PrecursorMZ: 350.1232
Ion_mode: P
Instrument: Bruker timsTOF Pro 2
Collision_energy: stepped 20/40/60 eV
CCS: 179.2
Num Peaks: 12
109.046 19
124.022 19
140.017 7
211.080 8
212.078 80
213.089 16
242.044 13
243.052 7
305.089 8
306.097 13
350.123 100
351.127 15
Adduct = [M+H]+
Neutral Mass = 349.1148
Formula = C18H20FNO3S
Fragments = 306.097 C16H17FNO2S+, 305.089 C16H16FNO2S+, 242.044 C14H9FNS+, 109.046 C7H6F+
Diagnostic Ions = 109.046 = fluorobenzyl
Smiles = CCS(=O)(=O)c1ccccc1N1CCOC(c2cccc(F)c2)C1
